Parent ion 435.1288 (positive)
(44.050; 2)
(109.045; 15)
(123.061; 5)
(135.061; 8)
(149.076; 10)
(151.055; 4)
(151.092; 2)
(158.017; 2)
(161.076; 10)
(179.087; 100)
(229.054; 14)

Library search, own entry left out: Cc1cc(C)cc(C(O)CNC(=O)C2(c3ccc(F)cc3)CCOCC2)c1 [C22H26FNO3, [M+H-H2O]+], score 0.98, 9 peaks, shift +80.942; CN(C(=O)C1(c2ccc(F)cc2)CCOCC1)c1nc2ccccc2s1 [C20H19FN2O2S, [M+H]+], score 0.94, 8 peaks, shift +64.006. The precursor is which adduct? [M+H]+. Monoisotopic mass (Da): 434.1209. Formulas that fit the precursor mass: C13H23F5O10 (+0.9 ppm), C25H23ClN2OS (-1.0 ppm), C22H21ClF2N2O3 (+1.5 ppm), C20H17F3N4O4 (+3.1 ppm), C14H20ClFN8O5 (-3.2 ppm); 136 CHNOPSFCl formulas within 5 ppm. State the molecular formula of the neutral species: C22H21ClF2N2O3. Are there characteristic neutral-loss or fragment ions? 109.045 = fluorobenzyl. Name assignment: N-[1-(4-chloro-3-fluorophenyl)-2-oxopyrrolidin-3-yl]-4-(4-fluorophenyl)oxane-4-carboxamide. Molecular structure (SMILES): O=C1C(NC(=O)C2(c3ccc(F)cc3)CCOCC2)CCN1c1ccc(Cl)c(F)c1. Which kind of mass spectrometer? Orbitrap ID-X. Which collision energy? NCE 30%.
